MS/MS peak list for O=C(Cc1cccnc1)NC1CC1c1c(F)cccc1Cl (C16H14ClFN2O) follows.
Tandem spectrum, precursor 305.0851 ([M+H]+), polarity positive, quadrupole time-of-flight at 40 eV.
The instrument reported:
mz_array = [92.050, 93.058, 119.061, 120.046, 133.045, 134.053, 143.006, 148.064, 149.073, 186.049, 305.086]
intensity_array = [20, 100, 2, 79, 3, 4, 5, 3, 2, 5, 12]
Ion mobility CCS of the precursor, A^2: 175.6
